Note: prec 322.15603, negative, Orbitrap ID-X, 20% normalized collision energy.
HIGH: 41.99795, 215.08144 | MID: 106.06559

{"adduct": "[M-H]-", "neutral_mass": "323.1634", "formula": "C19H21N3O2", "precursor_ion": "C19H20N3O2-", "diagnostic_ions": "41.99795 = cyanate", "rdbe": "11", "smiles": "Cc1ccccc1NC(=O)NCC(O)c1ccc2c(ccn2C)c1"}
